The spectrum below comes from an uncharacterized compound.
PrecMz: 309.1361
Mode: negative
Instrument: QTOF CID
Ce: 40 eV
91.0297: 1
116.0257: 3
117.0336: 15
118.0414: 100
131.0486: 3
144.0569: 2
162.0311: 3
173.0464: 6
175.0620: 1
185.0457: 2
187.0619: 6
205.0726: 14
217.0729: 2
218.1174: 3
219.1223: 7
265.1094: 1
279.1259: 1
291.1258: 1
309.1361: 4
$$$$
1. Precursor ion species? [M-H]-
2. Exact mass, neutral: 310.1430
3. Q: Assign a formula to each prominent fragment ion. 205.0726 C9H9N4O2-, 173.0464 C8H5N4O-, 118.0414 C6H4N3-
4. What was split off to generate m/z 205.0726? C8H8
5. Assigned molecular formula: C17H18N4O2
6. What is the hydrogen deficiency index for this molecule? 11
7. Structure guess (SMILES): O=C(c1ccc2nc[nH]c2n1)N(CCO)CCc1ccccc1
